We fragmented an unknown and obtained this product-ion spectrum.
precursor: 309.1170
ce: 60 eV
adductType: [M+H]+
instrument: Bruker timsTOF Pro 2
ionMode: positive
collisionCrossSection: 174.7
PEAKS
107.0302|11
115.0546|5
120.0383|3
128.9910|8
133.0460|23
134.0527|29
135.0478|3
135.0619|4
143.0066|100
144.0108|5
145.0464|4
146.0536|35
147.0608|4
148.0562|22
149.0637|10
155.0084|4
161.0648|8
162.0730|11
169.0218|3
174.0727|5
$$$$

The [M+H]+ assignment implies a neutral mass of 309.1170 - 1.0073 = 308.1097 Da.
44 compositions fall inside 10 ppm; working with C16H18ClFN2O (+1.8 ppm; RDBE 8).
Candidate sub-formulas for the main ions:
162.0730 C10H9FN+, loss of C6H10ClNO
148.0562 C9H7FN+, loss of C7H12ClNO
146.0536 C10H7F+, loss of C6H12ClN2O
143.0066 C7H5ClF+, loss of C9H14N2O
134.0527 C9H7F+, loss of C7H12ClN2O
133.0460 C9H6F+, loss of C7H13ClN2O
107.0302 C7H4F+, loss of C9H15ClN2O
Annotated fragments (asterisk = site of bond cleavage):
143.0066 *C(*)c1ccc(Cl)c(F)c1
Verdict: O1CCC(NCC2(CC#N)CC2)C1c1ccc(Cl)c(F)c1 (formula C16H18ClFN2O).
